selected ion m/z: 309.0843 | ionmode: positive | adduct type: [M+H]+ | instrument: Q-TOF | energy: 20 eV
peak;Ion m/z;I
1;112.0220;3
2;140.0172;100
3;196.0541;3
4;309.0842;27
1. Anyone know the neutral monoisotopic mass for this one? 308.0766
2. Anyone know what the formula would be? C13H16N4OS2
3. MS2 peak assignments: 140.0172 C6H6NOS+
4. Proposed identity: 1-(2,4-dimethyl-1,3-thiazole-5-carbonyl)-4-(1,3-thiazol-2-yl)piperazine
5. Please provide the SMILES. Cc1nc(C)c(C(=O)N2CCN(c3nccs3)CC2)s1
